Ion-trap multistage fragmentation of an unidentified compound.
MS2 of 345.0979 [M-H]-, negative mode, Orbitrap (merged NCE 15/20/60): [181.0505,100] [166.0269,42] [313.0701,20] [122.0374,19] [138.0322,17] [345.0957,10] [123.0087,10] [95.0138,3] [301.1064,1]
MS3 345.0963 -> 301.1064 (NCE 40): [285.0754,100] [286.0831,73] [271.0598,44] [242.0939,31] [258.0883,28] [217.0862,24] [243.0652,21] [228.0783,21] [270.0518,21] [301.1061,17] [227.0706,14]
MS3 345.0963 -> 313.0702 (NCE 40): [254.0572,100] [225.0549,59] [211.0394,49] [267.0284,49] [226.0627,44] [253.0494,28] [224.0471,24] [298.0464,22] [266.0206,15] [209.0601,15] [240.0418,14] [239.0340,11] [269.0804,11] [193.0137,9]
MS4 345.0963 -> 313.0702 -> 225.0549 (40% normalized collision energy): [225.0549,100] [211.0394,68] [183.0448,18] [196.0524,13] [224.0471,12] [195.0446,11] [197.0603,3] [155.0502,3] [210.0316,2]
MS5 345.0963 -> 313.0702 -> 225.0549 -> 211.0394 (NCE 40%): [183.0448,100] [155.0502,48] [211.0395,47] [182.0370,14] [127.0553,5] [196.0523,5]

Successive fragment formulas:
C18H17O7- -(CO2)-> C17H17O5-
C18H17O7- -(CH4O)-> C17H13O6- -(C3H4O3)-> C14H9O3- -(CH2)-> C13H7O3-
Which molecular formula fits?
C18H18O7
Chemical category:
Benzophenones
Which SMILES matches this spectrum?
COC(=O)c1cc(O)cc(OC)c1C(=O)c1c(O)cc(C)cc1OC
Compound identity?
Monomethylsulochrin
